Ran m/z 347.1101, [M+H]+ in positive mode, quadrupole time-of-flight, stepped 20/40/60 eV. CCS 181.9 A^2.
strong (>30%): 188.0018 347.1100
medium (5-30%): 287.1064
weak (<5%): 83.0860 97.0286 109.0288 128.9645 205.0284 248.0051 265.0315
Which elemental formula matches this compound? C14H22N2O4S2
Which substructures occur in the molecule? amide, sulfonamide, thioether, furan
SMILES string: CCC1(CC)CN(C(=O)c2cc(S(N)(=O)=O)oc2C)CCS1
Compound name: 4-(2,2-diethylthiomorpholine-4-carbonyl)-5-methylfuran-2-sulfonamide
